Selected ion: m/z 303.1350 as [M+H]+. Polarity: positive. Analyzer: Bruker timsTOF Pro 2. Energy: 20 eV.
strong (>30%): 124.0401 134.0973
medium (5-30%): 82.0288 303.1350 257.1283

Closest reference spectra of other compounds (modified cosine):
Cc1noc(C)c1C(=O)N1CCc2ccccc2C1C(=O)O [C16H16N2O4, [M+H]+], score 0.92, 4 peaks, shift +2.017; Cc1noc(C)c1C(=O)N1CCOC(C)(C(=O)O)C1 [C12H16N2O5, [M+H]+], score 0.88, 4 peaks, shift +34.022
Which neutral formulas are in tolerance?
C14H23O5P (-1.9 ppm), C15H23ClO4 (-2.5 ppm), C16H18N2O4 (+3.5 ppm), C13H19F5O2 (-9.3 ppm); 40 CHNOPSFCl formulas within 10 ppm
What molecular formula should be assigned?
C16H18N2O4
Fragment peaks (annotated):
257.1283 C15H17N2O2+; 134.0973 C9H12N+; 124.0401 C6H6NO2+; 82.0288 C4H4NO+
Which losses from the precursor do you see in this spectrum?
CH2O2 (formic acid (or H2O + CO)) to 257.1283
Unsaturation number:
9
What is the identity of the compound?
2-[1-(3,5-dimethyl-1,2-oxazol-4-yl)-N-methylformamido]-3-phenylpropanoic acid
Best-matching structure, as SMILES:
Cc1noc(C)c1C(=O)N(C)C(Cc1ccccc1)C(=O)O
